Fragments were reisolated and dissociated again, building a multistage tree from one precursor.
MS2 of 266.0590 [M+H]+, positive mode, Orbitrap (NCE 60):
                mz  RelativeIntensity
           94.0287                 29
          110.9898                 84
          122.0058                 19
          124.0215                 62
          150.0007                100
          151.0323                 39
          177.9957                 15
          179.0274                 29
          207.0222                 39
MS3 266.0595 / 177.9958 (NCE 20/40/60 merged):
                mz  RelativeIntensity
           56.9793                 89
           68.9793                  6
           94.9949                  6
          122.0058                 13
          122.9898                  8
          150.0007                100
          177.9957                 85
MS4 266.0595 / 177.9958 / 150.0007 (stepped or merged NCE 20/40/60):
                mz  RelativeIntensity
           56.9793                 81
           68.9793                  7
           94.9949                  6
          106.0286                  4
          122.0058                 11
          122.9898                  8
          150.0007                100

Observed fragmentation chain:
C11H12N3O3S+, minus C3H8N2O gives C8H4NO2S+, minus CO gives C7H4NOS+
formula: C11H11N3O3S
smiles: c1ccoc1-c1ncc(C(=O)NCC(=O)NC)s1
